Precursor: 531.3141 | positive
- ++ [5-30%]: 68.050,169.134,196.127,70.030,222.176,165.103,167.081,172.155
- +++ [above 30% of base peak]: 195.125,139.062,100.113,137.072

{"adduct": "[2M+H]+", "neutral_mass": "265.1539", "formula": "C12H19N5O2", "fragments": "195.125 C9H15N4O+, 139.062 C5H7N4O+, 100.113 C6H14N+", "smiles": "CC(C)CN1CCN(C(=O)c2c[nH]nn2)C(C)C1=O", "name": "3-methyl-1-(2-methylpropyl)-4-(1H-1,2,3-triazole-4-carbonyl)piperazin-2-one", "instrument": "Bruker timsTOF Pro 2", "collision_energy": "60 eV", "ccs": "227.2"}
